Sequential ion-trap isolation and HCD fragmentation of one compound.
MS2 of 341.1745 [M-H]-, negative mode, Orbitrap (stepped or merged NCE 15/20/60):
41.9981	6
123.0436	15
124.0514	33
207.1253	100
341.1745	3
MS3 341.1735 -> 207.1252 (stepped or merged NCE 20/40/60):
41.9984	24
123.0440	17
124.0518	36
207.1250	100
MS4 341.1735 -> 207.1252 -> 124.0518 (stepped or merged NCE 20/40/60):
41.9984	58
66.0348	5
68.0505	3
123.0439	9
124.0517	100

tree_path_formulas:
C17H21N6O2- -(C7H6N2O)-> C10H15N4O- -(C5H9N)-> C5H6N3O-
Elemental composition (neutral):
C17H22N6O2
Structure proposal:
O=C(NCc1ccncc1)N1CCC(n2nc(C3CC3)[nH]c2=O)CC1
